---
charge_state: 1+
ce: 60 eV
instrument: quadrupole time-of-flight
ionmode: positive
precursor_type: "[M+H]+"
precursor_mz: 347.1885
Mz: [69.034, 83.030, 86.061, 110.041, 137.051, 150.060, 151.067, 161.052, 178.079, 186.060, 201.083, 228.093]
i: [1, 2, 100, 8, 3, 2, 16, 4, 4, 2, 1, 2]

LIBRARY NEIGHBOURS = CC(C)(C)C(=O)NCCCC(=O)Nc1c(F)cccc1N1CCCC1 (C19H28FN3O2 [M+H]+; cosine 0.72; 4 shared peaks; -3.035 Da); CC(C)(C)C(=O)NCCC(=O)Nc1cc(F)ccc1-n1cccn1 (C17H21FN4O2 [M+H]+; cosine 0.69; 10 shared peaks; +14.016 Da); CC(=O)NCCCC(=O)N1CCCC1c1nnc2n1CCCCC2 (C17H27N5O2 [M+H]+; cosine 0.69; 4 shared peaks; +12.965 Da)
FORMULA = C18H23FN4O2
RDBE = 9
SMILES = CC(C)(C)C(=O)NCCCC(=O)Nc1cc(F)ccc1-n1cccn1
